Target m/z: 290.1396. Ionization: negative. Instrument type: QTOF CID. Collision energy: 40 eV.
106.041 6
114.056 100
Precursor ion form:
[M-H]-
Which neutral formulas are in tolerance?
C16H21NO4 (-0.6 ppm), C11H22ClN5O2 (+2.3 ppm), C11H21F4NO3 (+3.8 ppm), C7H20F3N7S (+5.4 ppm); 16 CHNOPSFCl formulas within 10 ppm
Which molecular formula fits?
C16H21NO4
Which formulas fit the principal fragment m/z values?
114.056 C5H8NO2-; 106.041 C7H6O-
Compute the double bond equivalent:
7
Functional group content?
carboxylic acid, amide, methoxy, benzene ring, pyrrolidine
Give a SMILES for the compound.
COc1ccc(CCCC(=O)N2CCCC2C(=O)O)cc1
